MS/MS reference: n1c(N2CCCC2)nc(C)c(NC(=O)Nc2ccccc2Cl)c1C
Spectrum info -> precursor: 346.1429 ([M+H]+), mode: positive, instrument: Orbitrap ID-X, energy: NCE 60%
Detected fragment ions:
219.1242:100[C11H15N4O+] 177.0771:63[C8H9N4O+] 217.1086:34[C11H13N4O+] 193.1447:5[C10H17N4+] 165.0770:4[C7H9N4O+] 55.0540:4[C4H7+] 191.1291:3[C10H15N4+] 151.0978:3[C7H11N4+]
